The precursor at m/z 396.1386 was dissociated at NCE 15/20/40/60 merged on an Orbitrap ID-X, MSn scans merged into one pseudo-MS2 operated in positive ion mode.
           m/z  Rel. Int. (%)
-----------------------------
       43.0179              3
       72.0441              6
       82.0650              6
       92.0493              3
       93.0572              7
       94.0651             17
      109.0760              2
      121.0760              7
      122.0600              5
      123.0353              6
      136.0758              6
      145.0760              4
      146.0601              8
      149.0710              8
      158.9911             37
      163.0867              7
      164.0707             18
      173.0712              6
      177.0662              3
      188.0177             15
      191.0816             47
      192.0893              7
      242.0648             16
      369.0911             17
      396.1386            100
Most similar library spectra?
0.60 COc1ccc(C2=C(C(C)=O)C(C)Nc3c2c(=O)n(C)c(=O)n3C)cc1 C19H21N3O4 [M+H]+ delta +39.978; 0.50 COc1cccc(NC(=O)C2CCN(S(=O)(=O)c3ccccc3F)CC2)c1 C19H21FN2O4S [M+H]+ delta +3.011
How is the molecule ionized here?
[M+H]+
Candidate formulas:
C13H20ClF6N5 (+0.5 ppm), C18H22FN3O4S (-0.5 ppm), C10H26FN5O6S2 (+1.2 ppm), C10H22Cl2F3N9 (-3.6 ppm), C16H27FNO5PS (-4.6 ppm); 69 CHNOPSFCl formulas within 5 ppm
What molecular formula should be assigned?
C18H22FN3O4S
Major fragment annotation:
191.0816 C10H11N2O2+; 164.0707 C9H10NO2+; 158.9911 C6H4FO2S+
What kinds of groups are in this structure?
amide, sulfonamide, benzene ring, piperidine, aryl fluoride
Best-matching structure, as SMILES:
c1cccc(S(=O)(=O)N2CCC(c3nc(C(=O)N(C)C)c(C)o3)CC2)c1F
Common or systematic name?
2-[1-(2-FLUOROBENZENESULFONYL)PIPERIDIN-4-YL]-N,N,5-TRIMETHYL-1,3-OXAZOLE-4-CARBOXAMIDE
